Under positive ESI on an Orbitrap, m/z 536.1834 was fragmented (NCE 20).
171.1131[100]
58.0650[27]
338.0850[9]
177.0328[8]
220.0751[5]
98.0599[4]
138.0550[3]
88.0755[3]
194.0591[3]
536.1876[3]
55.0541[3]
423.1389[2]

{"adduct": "[M+H]+", "candidate_formulas": "C23H29F4N3O5S (-0.5 ppm), C21H38Cl2F2N3O2PS (-1.2 ppm), C16H33Cl2FN9O4P (+1.3 ppm), C21H37ClF2NO6PS (+4.8 ppm); 229 CHNOPSFCl formulas within 5 ppm", "formula": "C23H29F4N3O5S", "precursor_ion": "C23H30F4N3O5S+", "fragments": "171.1131 C8H15N2O2+, 138.0550 C7H8NO2+, 98.0599 C5H8NO+, 88.0755 C4H10NO+, 58.0650 C3H8N+", "rdbe": "9", "smiles": "CCC(NC(=O)C(CS(=O)(=O)CC1CC1)NC(c1ccc(F)cc1)C(F)(F)F)C(=O)C(=O)NC1CC1"}
